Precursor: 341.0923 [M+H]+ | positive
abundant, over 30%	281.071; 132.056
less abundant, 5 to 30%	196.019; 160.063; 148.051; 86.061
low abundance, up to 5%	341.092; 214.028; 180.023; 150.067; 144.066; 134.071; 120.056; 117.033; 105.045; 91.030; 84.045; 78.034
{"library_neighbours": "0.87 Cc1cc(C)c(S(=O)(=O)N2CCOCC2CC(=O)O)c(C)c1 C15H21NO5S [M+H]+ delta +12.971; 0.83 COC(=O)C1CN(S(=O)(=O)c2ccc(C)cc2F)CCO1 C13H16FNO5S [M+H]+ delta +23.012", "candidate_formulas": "C12H14FN6O3P (+0.4 ppm), C13H16N4O5S (+2.6 ppm), C15H14F2N2O5 (-6.0 ppm), C12H19F2N2O3PS (+8.3 ppm), C9H9F5N8O (+9.0 ppm); 100 CHNOPSFCl formulas within 10 ppm", "formula": "C13H16N4O5S", "fragments": "281.071 C11H13N4O3S+; 196.019 C7H6N3O2S+; 180.023 C7H6N3OS+; 132.056 C7H6N3+; 120.056 C6H6N3+; 86.061 C4H8NO+; 84.045 C4H6NO+", "rdbe": "8", "smiles": "Cn1ncc2cc(S(=O)(=O)N3CCOCC3CC(=O)O)cnc21", "instrument": "Bruker timsTOF Pro 2", "collision_energy": "stepped 20/40/60 eV", "ccs": "172.4"}
